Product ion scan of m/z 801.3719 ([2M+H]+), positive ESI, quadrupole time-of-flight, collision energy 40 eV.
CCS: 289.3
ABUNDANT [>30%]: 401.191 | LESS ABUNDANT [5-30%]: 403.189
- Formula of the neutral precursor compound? C22H28N2O3S
- Ring/double-bond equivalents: 10
